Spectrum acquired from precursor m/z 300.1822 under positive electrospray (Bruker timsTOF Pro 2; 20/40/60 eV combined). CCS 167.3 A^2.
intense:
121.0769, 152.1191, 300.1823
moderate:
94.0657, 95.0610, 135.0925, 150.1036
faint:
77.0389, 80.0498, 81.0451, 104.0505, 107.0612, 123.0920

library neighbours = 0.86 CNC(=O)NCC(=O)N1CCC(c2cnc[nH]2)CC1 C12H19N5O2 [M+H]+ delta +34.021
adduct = [M+H]+
neutral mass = 299.1746
formula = C16H21N5O
fragments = 152.1191 C8H14N3+, 150.1036 C8H12N3+, 135.0925 C8H11N2+, 121.0769 C7H9N2+, 107.0612 C6H7N2+, 95.0610 C5H7N2+, 94.0657 C6H8N+, 81.0451 C4H5N2+
rdbe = 9
smiles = n1cc2c([nH]1)CC(C(=O)N1CCC(c3c[nH]cn3)CC1)CC2
